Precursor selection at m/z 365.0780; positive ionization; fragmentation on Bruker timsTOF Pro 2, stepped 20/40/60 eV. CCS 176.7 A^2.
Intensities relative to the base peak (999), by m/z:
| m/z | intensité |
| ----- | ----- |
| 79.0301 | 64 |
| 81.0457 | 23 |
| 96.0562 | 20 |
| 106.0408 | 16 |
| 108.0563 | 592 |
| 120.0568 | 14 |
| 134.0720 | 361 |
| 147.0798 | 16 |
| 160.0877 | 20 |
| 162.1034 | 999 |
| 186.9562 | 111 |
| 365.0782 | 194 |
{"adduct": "[M+H]+", "neutral_mass": "364.0699", "precursor_ion": "C16H19BrFN4+", "fragments": "186.9562 C7H5BrF+; 162.1034 C9H12N3+; 134.0720 C7H8N3+; 108.0563 C5H6N3+; 79.0301 C4H3N2+", "formula": "C16H18BrFN4", "rdbe": "9", "groups": "secondary amine, benzene ring, piperidine, pyrimidine, aryl fluoride, aryl bromide", "smiles": "Fc1cc(Br)ccc1CNC1CCN(c2ncccn2)CC1"}
